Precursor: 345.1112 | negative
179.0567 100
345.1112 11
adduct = [M-H]-
formula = C15H15FN6O3
precursor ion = C15H14FN6O3-
fragments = 179.0567 C7H7N4O2-
groups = amide, pyridine, imidazole, pyrimidine, aryl fluoride
smiles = Cn1c(=O)c2c(ncn2CCC(=O)Nc2ccncc2F)n(C)c1=O
instrument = Orbitrap ID-X
collision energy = 20% (normalized)
